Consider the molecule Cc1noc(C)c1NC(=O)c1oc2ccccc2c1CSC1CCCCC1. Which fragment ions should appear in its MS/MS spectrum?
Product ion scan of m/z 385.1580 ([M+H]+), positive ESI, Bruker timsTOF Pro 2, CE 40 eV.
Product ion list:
163.021 : 4
168.045 : 7
186.056 : 100
191.017 : 8
210.056 : 9
228.066 : 13
CCS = 194.7
